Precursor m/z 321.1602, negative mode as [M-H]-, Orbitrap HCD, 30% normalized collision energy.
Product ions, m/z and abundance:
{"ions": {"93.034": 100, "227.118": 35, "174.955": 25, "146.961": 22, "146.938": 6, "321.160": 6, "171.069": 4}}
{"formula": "C20H22N2O2", "fragments": "227.118 C14H15N2O-, 171.069 C11H9NO-, 93.034 C6H5O-", "groups": "secondary amine; benzene ring; pyridine", "smiles": "c1(CNCCCOc2ccccc2)cc(=O)c2cc(C)ccc2[nH]1"}
